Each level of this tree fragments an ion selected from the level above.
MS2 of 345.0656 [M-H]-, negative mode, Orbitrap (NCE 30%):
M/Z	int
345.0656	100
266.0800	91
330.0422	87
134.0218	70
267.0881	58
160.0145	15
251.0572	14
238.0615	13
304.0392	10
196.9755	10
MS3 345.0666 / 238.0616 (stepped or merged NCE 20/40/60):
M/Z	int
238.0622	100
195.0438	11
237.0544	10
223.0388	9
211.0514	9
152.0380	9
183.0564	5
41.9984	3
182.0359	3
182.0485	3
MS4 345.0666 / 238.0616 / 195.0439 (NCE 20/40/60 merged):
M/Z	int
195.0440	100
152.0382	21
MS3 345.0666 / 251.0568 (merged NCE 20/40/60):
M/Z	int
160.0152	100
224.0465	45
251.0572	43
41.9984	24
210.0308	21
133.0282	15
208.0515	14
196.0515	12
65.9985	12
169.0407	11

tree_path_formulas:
C15H13N4O4S-, minus C2H5NO2S gives C13H8N3O2-
C15H13N4O4S-, minus C2H6O2S gives C13H7N4O2-
Question: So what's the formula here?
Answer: C15H14N4O4S
Question: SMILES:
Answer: Cc1noc2ncc(NC(=O)c3cccc(NS(C)(=O)=O)c3)cc12
